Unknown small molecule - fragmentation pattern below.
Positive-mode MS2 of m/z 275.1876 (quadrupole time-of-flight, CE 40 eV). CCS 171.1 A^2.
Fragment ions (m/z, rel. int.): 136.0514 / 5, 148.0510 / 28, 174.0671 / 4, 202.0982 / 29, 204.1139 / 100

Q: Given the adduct [M+H]+, what is the neutral mass? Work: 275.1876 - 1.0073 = 274.1803 Da.
9 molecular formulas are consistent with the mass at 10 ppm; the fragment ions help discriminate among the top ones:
C15H22N4O +3.5 ppm, 100%
C15H30S2 +5.2 ppm, 0%
C10H22F4N4 +8.3 ppm, 0%
C14H26O5 +8.4 ppm, 0%
m/z 204.1139 is explained by C15H22N4O as C11H14N3O+; no subformula of C15H30S2 matches it.
With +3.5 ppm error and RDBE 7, C15H22N4O fits the fragments better than the alternatives.
Can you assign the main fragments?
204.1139 C11H14N3O+, loss of pyrrolidine (C4H9N)
202.0982 C11H12N3O+, loss of C4H11N
174.0671 C9H8N3O+, loss of C6H15N
148.0510 C7H6N3O+, loss of C8H17N
136.0514 C6H6N3O+, loss of C9H17N
Substructure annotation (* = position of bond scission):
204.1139 *C(=O)Nc1ccc(N2CCCCC2)nc1
202.0982 *C(=O)Nc1ccc(N2CCCCC2)nc1
What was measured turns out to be O=C(Nc1ccc(N2CCCCC2)nc1)N1CCCC1, i.e. C15H22N4O.
